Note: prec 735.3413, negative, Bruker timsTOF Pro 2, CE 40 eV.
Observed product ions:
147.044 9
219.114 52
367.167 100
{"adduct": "[2M-H]-", "formula": "C21H24N2O4", "smiles": "Oc1ccccc1CCC(=O)Nc1cccc(C(=O)N2CCOCC2)c1C"}
